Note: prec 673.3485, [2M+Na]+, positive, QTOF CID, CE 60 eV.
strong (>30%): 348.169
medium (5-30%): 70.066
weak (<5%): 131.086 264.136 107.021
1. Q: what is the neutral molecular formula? C19H23N3O2
2. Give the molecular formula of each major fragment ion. 348.169 C19H23N3NaO2+; 131.086 C10H11+; 70.066 C4H8N+
3. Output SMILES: n1c(C2CCCN2C(=O)CC2CCCc3ccccc32)noc1C
4. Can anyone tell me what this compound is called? 1-[2-(5-methyl-1,2,4-oxadiazol-3-yl)pyrrolidin-1-yl]-2-(1,2,3,4-tetrahydronaphthalen-1-yl)ethan-1-one
